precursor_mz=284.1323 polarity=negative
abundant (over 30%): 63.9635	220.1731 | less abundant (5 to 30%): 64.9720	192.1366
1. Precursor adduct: [M-H]-
2. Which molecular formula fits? C14H23NO3S
3. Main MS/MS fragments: 64.9720 HO2S-; 63.9635 O2S-
4. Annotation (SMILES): O=C(NC1CCC2(CC1)CC2)C1CCS(=O)(=O)CC1
5. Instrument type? Bruker timsTOF Pro 2
6. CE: 40 eV
7. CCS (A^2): 170.5
